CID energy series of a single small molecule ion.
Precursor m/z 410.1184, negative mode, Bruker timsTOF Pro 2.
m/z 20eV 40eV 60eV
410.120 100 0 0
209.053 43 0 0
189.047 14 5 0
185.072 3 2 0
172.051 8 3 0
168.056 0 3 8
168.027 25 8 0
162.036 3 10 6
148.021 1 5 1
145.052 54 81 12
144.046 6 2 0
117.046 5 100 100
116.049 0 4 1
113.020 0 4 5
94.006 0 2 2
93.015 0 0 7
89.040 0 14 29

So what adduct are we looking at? [M-H]-. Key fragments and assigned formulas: 168.027 C8H4F2NO-; 162.036 C9H5FNO-; 145.052 C7H5N4-; 89.040 C7H5-. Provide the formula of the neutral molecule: C19H15F2N7O2. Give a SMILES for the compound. C(c1nc(CC(=O)NCc2ccc(F)cc2F)no1)n1nnc(-c2ccccc2)n1.
